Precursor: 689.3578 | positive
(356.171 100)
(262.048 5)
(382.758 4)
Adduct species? [2M+Na]+
Molecular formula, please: C18H24FN3O2
From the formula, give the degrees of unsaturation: 8
Instrument: Bruker timsTOF Pro 2
CE: 60 eV
CCS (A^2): 257.6
